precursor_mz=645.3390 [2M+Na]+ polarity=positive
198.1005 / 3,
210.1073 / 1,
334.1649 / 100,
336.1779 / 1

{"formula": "C17H21N5O", "precursor_ion": "C34H42N10NaO2+", "fragments": "334.1649 C17H21N5NaO+; 198.1005 C10H13N3Na+", "groups": "amide, benzene ring, imidazole, pyrazole", "smiles": "CCCn1c(NC(=O)Cn2nc(C)cc2C)nc2ccccc21", "name": "2-(3,5-dimethyl-1H-pyrazol-1-yl)-N-(1-propyl-1H-1,3-benzodiazol-2-yl)acetamide", "instrument": "Bruker timsTOF Pro 2", "collision_energy": "40 eV", "ccs": "248.5"}
